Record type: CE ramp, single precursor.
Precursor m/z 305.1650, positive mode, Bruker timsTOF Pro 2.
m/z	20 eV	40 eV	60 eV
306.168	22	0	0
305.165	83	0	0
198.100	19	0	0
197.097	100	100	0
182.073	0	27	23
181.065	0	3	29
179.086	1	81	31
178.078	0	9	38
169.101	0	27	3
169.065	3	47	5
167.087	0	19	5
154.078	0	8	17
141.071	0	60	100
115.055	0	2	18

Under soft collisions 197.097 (C14H13O+) leads; under hard collisions 141.071 (C11H9+) leads.
adduct	[M+H]+
fragments	197.097 C14H13O+, 182.073 C13H10O+, 181.065 C13H9O+, 179.086 C14H11+, 178.078 C14H10+, 169.101 C13H13+, 169.065 C12H9O+, 167.087 C13H11+
formula	C20H20N2O
smiles	c1ccc2c3c(ccc2c1)C(NCc1ccncc1)CCCO3
